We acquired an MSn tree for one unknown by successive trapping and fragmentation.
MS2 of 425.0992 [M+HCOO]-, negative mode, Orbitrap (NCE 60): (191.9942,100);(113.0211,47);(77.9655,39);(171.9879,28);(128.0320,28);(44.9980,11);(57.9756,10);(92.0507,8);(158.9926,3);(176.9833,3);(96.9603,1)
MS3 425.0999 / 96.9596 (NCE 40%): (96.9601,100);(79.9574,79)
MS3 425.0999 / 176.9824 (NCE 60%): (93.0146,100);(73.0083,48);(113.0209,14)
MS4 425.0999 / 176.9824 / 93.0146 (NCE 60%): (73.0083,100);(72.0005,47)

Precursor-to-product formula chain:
C19H19F2N2O5S-, minus C13H16N2O3 gives C6H3F2O2S-, minus FHO2S gives C6H2F-
{"formula": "C18H18F2N2O3S", "smiles": "O=C(Nc1ccccc1)C1CCN(S(=O)(=O)c2cccc(F)c2F)CC1", "name": "1-(2,3-difluorobenzenesulfonyl)-N-phenylpiperidine-4-carboxamide"}
